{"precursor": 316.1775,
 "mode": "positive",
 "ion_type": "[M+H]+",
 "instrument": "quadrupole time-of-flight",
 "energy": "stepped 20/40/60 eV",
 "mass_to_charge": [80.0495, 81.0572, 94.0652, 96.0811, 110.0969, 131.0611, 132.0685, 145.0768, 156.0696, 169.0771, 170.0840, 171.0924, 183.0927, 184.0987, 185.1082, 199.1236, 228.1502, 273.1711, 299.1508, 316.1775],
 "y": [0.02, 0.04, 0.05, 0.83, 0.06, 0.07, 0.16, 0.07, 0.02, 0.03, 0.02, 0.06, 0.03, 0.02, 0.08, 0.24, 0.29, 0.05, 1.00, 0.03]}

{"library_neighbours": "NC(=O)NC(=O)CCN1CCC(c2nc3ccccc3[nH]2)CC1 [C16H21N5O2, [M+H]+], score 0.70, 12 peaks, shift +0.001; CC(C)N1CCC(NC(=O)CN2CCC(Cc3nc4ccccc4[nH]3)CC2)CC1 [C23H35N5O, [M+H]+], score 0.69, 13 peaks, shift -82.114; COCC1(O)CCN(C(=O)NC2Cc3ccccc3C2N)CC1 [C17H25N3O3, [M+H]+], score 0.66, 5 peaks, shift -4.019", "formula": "C16H21N5O2", "precursor_ion": "C16H22N5O2+", "name": "(2-{4-[(1H-1,3-benzodiazol-2-yl)methyl]piperidin-1-yl}acetyl)urea", "smiles": "NC(=O)NC(=O)CN1CCC(Cc2nc3ccccc3[nH]2)CC1"}
